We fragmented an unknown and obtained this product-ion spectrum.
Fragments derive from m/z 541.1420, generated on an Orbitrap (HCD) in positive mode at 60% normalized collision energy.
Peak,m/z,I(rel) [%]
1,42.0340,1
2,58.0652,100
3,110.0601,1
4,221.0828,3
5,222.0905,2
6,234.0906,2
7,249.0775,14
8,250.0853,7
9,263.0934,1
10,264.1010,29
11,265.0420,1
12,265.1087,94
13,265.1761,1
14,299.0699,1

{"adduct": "[M+H]+", "formula": "C25H25ClN6O4S", "smiles": "COc1ccc(Cl)c(Nc2nc3ccccc3nc2NS(=O)(=O)c2cccc(NC(=O)C(C)(C)N)c2)c1", "name": "Pilaralisib"}
